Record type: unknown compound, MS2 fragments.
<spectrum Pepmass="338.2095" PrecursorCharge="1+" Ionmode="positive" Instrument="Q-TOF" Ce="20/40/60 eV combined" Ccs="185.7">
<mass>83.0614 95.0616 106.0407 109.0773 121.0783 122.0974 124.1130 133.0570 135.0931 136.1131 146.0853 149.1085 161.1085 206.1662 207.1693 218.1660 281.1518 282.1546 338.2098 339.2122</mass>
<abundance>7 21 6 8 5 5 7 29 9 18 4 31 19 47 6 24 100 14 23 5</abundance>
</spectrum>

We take [M+H]+, so the intact neutral weighs 338.2095 - 1.0073 = 337.2022 Da.
Candidates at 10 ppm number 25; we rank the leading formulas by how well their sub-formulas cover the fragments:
C18H23N7 +2.2 ppm, 84%
C17H27N3O4 +6.1 ppm, 84%
C11H28N7O3P +9.2 ppm, 69%
C15H24FN7O -1.2 ppm, 58%
C17H28ClN5 -3.3 ppm, 58%
Fragment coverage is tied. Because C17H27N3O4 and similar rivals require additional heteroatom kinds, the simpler C18H23N7 is chosen (+2.2 ppm; RDBE 11).
Reading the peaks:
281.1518 C15H17N6+, loss of C3H7N
218.1660 C13H20N3+, loss of C5H4N4
206.1662 C12H20N3+, loss of C6H4N4
161.1085 C10H13N2+, loss of C8H11N5
149.1085 C9H13N2+, loss of C9H11N5
136.1131 C9H14N+, loss of C9H10N6
135.0931 C8H11N2+, loss of C10H13N5
109.0773 C6H9N2+, loss of C12H15N5
95.0616 C5H7N2+, loss of C13H17N5
Give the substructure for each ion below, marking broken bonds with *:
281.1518 *CCCC(CNc1cnc(C#N)cn1)C(*)c1ccnn1C
218.1660 *CC1CCCN(C2CC2)C1c1ccnn1C
206.1662 *C1CCCN(C2CC2)C1c1ccnn1C
136.1131 *CC1CCCN(C2CC2)C1*
Name: 5-({[(2R,3S)-1-cyclopropyl-2-(1-methyl-1H-pyrazol-5-yl)piperidin-3-yl]methyl}amino)pyrazine-2-carbonitrile; Formula: C18H23N7; SMILES: Cn1nccc1C1C(CNc2cnc(C#N)cn2)CCCN1C1CC1
